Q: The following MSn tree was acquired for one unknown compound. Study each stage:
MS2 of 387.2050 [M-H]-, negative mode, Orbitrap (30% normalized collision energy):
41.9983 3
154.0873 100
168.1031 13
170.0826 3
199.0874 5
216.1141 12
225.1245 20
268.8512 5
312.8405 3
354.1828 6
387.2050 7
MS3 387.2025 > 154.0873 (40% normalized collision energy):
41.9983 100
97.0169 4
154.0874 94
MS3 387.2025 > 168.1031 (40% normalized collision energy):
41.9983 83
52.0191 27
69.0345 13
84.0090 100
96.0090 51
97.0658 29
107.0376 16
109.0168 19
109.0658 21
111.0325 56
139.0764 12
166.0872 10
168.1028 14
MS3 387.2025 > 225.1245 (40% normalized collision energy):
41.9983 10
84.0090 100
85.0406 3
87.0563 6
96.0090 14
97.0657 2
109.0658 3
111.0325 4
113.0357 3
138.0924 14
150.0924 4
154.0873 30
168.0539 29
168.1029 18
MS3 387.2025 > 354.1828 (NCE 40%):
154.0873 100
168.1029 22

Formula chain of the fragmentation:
C20H27N4O4- -(C12H15N3O2)-> C8H12NO2-
C20H27N4O4- -(C11H13N3O2)-> C9H14NO2-
C20H27N4O4- -(C9H10N2O)-> C11H17N2O3-
C20H27N4O4- -(H3NO)-> C20H24N3O3-
formula	C20H28N4O4
smiles	CNC(=O)C(Cc1c[nH]c2ccccc12)NC(=O)C(CC(=O)NO)CC(C)C
name	Ilomastat
